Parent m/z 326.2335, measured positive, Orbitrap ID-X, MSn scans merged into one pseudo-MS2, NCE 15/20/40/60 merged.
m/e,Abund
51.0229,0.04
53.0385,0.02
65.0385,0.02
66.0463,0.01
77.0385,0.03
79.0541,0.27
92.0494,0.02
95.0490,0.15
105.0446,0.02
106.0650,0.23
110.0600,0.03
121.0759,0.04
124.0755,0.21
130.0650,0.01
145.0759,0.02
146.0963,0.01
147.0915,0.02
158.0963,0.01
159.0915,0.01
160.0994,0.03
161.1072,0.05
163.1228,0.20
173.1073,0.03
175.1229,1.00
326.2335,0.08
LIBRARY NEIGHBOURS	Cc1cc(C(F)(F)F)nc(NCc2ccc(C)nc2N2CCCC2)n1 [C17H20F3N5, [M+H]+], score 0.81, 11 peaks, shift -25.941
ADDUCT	[M+H]+
FORMULA	C19H27N5
NAME	4-tert-butyl-N-{[6-methyl-2-(pyrrolidin-1-yl)pyridin-3-yl]methyl}pyrimidin-2-amine
SMILES	N1(c2nc(C)ccc2CNc2nccc(C(C)(C)C)n2)CCCC1
